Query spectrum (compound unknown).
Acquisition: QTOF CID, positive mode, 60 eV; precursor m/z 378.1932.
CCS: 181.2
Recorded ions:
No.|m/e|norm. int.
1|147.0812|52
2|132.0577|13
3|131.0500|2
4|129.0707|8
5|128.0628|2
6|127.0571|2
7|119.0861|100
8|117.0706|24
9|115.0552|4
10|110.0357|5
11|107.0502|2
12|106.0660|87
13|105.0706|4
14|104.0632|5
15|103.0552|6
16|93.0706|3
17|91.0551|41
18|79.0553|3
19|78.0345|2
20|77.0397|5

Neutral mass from [M+H]+: 378.1932 - 1.0073 = 377.1859 Da.
formula_candidates=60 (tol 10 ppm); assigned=C21H23N5O2; error=+2.0 ppm; rdbe=13
Subformula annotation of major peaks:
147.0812 C10H11O+, loss of C11H13N5O
129.0707 C10H9+, loss of C11H15N5O2
119.0861 C9H11+, loss of C12H13N5O2
117.0706 C9H9+, loss of C12H15N5O2
106.0660 C7H8N+, loss of C14H16N4O2
103.0552 C8H7+, loss of C13H17N5O2
91.0551 C7H7+, loss of C14H17N5O2; benzyl/tropylium
Cleavage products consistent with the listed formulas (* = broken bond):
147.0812 *C1CCOc2c(C)cccc21
106.0660 *CCc1ccncc1
91.0551 *c1cccc(C)c1*
We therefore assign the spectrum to Cc1cccc2c1OCCC2NC(=O)Nc1ccn(CCc2ccncc2)n1, a compound of formula C21H23N5O2.
